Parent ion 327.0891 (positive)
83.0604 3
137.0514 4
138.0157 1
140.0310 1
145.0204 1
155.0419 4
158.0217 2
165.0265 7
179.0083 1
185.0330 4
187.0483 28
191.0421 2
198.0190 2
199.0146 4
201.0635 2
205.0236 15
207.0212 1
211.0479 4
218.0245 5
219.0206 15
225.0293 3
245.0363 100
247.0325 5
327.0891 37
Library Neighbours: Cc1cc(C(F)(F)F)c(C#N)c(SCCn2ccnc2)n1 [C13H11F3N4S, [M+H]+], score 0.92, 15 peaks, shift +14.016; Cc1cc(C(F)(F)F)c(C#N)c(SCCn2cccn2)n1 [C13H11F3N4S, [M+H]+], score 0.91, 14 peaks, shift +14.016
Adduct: [M+H]+
Formula: C14H13F3N4S
Fragments: 245.0363 C10H8F3N2S+; 219.0206 C8H6F3N2S+; 205.0236 C10H6FN2S+; 187.0483 C8H6F3N2+; 165.0265 C8H3F2N2+
Name: 6-methyl-2-{[2-(2-methyl-1H-imidazol-1-yl)ethyl]sulfanyl}-4-(trifluoromethyl)pyridine-3-carbonitrile
Smiles: c1cnc(C)n1CCSc1nc(C)cc(C(F)(F)F)c1C#N
Instrument: Bruker timsTOF Pro 2
Collision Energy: 20/40/60 eV combined
Ccs: 167.9
